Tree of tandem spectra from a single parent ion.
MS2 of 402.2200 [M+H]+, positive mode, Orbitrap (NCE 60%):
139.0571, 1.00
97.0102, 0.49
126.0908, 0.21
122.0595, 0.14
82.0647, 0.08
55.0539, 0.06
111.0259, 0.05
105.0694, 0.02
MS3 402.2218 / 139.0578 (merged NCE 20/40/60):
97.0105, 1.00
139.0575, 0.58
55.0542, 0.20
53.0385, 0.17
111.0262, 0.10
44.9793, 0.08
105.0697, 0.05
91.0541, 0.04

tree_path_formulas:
C22H32N3O2S+, minus C14H21N3O2 gives C8H11S+
Which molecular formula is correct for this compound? C22H31N3O2S
Classification: N-acylpiperidines
Identify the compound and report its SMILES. c1(C(NC(=O)CC2CCN(C(=O)c3[nH]c(C)cc3C)CC2)C(C)C)cccs1
Common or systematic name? 2-[1-(3,5-DIMETHYL-1H-PYRROLE-2-CARBONYL)PIPERIDIN-4-YL]-N-[2-METHYL-1-(THIOPHEN-2-YL)PROPYL]ACETAMIDE
